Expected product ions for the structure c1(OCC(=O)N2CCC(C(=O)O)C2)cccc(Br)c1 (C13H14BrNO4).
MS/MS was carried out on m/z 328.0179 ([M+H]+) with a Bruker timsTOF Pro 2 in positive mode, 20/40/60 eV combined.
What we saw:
[78.0471,4] (C6H6+), [98.0603,7] (C5H8NO+), [112.0762,31] (C6H10NO+), [114.0553,10] (C5H8NO2+), [116.0713,6] (C5H10NO2+), [128.0712,34] (C6H10NO2+), [138.0553,7] (C7H8NO2+), [154.9497,30] (C6H4Br+), [156.0663,5] (C7H10NO3+), [156.9654,6] (C6H6Br+), [157.0737,12] (C7H11NO3+), [184.9603,26] (C7H6BrO+), [254.0184,14] (C11H13BrNO+), [282.0134,6] (C12H13BrNO2+), [310.0084,9] (C13H13BrNO3+), [328.0184,100] (C13H15BrNO4+)
CCS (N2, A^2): 169.5
